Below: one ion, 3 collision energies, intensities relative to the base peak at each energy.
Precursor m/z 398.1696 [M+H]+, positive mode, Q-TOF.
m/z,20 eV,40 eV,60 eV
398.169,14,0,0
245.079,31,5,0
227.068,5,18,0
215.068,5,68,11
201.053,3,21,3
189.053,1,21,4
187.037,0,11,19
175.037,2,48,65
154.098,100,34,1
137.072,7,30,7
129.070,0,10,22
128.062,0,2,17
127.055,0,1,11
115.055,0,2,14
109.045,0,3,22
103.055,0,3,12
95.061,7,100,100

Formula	C19H22F3N3O3
Smiles	Cn1cc(CCC(=O)NC2(c3cccc(OC(F)(F)F)c3)CCOCC2)cn1
